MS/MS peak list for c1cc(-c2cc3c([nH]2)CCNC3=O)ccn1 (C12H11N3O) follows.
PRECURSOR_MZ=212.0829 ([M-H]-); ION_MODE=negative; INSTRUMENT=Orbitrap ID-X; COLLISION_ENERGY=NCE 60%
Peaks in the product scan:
41.9981 100 CNO-
78.0344 5 C5H4N-
116.0499 4
143.0611 10 C9H7N2-
145.0404 4
156.0688 14 C10H8N2-
157.0761 4 C10H9N2-
169.0765 9 C11H9N2-
182.0718 7 C11H8N3-
185.0712 8 C11H9N2O-
210.0665 11
212.0820 14 C12H10N3O-
